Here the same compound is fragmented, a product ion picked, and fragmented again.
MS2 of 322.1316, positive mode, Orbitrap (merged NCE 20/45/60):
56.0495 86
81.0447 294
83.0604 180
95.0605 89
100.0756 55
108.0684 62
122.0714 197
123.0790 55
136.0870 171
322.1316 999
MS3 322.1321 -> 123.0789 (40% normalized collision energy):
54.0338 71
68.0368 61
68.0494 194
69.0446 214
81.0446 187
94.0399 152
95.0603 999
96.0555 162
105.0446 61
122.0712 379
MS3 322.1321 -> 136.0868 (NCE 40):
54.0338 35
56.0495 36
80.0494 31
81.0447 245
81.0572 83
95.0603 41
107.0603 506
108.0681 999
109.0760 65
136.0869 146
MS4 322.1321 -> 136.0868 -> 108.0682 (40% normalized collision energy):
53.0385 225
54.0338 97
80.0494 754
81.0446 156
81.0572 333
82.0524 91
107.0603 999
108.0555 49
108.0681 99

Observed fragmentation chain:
C16H21ClN3O2+ -(C10H12ClO2)-> C6H9N3+
C16H21ClN3O2+ -(C9H11ClO2)-> C7H10N3+ -(CH2N)-> C6H8N2+
Q: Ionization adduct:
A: [M+H]+
Q: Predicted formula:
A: C16H20ClN3O2
Q: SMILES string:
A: Cc1ccc(Cl)c(OCC(O)CN2CCn3cncc3C2)c1
